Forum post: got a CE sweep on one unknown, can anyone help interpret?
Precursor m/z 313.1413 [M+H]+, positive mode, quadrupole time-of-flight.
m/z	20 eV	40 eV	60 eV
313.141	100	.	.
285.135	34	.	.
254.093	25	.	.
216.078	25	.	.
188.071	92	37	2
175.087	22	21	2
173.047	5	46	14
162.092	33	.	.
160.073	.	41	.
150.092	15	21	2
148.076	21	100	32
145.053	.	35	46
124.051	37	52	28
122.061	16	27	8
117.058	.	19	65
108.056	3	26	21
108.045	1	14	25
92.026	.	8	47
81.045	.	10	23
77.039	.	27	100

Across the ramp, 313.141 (C15H17N6O2+) is the base peak at the low end and 77.039 (C6H5+) at the high end.
Fragment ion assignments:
216.078 C11H10N3O2+, 124.051 C5H6N3O+, 108.056 C5H6N3+, 92.026 C4H2N3+, 81.045 C4H5N2+, 77.039 C6H5+
Chemical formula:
C15H16N6O2
Structure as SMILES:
c1(C(=O)Nc2cnn(C)c2)nnn(-c2ccc(OC)cc2)c1C
